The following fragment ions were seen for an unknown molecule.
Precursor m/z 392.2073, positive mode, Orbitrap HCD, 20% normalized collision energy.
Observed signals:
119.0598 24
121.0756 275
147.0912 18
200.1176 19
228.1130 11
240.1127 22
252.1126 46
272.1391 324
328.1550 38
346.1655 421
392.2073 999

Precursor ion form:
[M+H]+
Formula:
C22H25N5O2
Output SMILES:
CCOC(=O)c1nc2cc(C)c(C)cc2nc1N1CCN(c2ccccn2)CC1
Identify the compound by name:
ETHYL 6,7-DIMETHYL-3-[4-(PYRIDIN-2-YL)PIPERAZIN-1-YL]QUINOXALINE-2-CARBOXYLATE
